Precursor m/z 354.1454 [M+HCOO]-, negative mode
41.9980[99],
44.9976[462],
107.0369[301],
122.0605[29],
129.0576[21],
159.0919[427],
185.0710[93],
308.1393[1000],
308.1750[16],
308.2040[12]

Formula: C18H19N3O2
Diagnostic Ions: 41.9980 = cyanate
Rdbe: 11
Smiles: COc1ccccc1NC(=O)NCCc1c[nH]c2ccccc12
Instrument: Orbitrap ID-X
Collision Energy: NCE 15/20/60 merged
